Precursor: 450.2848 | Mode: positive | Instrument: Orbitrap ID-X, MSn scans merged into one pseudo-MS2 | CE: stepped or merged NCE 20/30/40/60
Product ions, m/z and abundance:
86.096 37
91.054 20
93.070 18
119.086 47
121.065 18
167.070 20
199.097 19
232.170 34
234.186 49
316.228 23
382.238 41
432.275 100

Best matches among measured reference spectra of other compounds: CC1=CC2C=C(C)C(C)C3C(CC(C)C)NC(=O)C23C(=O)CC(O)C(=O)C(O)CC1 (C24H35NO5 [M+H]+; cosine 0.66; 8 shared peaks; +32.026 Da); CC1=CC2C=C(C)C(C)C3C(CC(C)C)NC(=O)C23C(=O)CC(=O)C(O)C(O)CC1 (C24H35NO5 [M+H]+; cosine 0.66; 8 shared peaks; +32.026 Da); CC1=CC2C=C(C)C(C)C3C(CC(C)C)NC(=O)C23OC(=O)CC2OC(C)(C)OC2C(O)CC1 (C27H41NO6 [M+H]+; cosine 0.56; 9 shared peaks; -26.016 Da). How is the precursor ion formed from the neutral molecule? [M+H]+. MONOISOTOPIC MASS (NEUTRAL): 449.2777. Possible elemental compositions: C15H37F2N7O6 (+0.4 ppm), C25H39NO6 (-0.5 ppm), C18H39N7O4S (-2.0 ppm), C21H41ClFN5S (+4.5 ppm); 26 CHNOPSFCl formulas within 5 ppm. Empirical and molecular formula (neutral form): C25H39NO6. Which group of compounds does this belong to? Isoindolines. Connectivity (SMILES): COC(=O)C=CC(O)C(O)CCC(C)=CC1C=C(C)C(C)C2C(CC(C)C)NC(=O)C12O. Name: Amiaspochalasin I.
